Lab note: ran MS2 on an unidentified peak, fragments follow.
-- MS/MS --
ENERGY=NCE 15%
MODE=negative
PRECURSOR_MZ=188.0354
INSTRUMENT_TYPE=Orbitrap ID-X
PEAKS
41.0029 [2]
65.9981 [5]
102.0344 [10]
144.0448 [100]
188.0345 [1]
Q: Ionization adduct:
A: [M-H]-
Q: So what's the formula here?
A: C10H7NO3
Q: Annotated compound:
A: 5-Phenylisoxazole-4-carboxylic acid
Q: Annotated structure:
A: O=C(O)c1cnoc1-c1ccccc1
